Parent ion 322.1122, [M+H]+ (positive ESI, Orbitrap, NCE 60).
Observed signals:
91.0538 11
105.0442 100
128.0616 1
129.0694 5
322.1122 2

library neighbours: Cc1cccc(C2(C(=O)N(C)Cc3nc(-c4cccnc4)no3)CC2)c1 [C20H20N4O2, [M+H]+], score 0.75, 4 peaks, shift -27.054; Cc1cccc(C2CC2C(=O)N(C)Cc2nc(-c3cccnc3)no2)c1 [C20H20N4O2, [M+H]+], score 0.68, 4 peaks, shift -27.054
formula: C17H15N5S
fragments: 91.0538 C7H7+
smiles: c1ccc(CCCc2nn3c(-c4cccnc4)nnc3s2)cc1
